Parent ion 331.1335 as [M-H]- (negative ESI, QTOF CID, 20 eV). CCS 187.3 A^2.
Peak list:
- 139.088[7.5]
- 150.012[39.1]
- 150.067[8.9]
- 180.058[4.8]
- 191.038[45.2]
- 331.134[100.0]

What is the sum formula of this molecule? C17H21ClN4O. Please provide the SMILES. Cc1cc(C(=O)N2CCN(c3ccc(Cl)cc3)CC2(C)C)[nH]n1.
